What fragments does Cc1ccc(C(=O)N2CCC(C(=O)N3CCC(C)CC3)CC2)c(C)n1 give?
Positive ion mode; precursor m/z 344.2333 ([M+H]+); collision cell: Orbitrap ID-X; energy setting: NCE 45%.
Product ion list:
#mass/charge|Int.|Annotation
134.0596|1000|C8H8NO+
106.0647|173|C7H8N+
100.1117|91|C6H14N+
136.0753|79|C8H10NO+
124.0753|61|C7H10NO+
112.0753|29|C6H10NO+
179.0924|24|
344.2333|22|C20H30N3O2+
